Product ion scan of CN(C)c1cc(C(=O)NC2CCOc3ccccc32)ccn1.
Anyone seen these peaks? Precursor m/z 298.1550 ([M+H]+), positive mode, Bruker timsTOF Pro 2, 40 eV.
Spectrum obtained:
M/Z | intensity | annotation
:-: | :-: | :-:
166.098 | 100 | C8H12N3O+
151.075 | 17 | 
164.082 | 14 | C8H10N3O+
123.056 | 13 | C6H7N2O+
122.048 | 6 | C6H6N2O+
150.067 | 4 | C7H8N3O+
121.076 | 3 | C7H9N2+
105.070 | 3 | C8H9+
133.065 | 3 | C9H9O+
Collision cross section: 179.5
